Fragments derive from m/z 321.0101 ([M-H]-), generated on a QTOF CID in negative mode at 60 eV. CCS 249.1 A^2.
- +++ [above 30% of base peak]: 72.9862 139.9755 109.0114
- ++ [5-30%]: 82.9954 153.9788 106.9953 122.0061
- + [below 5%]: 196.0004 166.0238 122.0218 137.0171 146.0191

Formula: C10H9F3N4OS2
Groups: urea; thiophene; trifluoromethyl
Smiles: Cc1ccsc1-c1nsc(NC(=O)NCC(F)(F)F)n1
